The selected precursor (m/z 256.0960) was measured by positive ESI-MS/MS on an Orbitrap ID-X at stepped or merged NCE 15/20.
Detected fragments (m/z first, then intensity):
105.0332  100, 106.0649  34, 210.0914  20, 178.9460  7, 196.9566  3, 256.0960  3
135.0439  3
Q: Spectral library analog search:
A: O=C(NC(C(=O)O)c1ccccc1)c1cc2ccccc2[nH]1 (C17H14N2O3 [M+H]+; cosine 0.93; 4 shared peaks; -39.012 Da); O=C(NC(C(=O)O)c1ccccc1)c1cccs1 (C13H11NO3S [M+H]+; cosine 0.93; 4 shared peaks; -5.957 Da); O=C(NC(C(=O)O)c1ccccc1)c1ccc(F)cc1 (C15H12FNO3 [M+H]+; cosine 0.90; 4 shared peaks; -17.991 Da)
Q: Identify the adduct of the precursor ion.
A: [M+H]+
Q: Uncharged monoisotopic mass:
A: 255.0895
Q: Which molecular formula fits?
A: C15H13NO3
Q: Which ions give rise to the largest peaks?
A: 210.0914 C14H12NO+; 106.0649 C7H8N+; 105.0332 C7H5O+
Q: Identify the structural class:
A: Benzenoids > Benzene and substituted derivatives > Benzoic acids and derivatives
Q: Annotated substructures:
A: carboxylic acid; amide; benzene ring
Q: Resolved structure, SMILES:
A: O=C(NC(C(=O)O)c1ccccc1)c1ccccc1
